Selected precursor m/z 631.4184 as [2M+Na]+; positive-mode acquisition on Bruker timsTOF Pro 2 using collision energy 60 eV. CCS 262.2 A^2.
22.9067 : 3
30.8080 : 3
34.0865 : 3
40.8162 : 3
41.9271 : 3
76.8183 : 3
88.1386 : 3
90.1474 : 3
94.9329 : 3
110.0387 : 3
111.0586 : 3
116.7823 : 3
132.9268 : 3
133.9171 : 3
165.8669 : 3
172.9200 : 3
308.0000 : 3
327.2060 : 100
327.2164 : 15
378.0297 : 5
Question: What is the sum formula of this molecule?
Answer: C18H28N2O2
Question: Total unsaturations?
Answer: 6
Question: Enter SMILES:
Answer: COc1ccc(CC(=O)NC2CCCC(C(C)C)CC2)nc1
Question: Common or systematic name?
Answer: 2-(5-methoxypyridin-2-yl)-N-[4-(propan-2-yl)cycloheptyl]acetamide
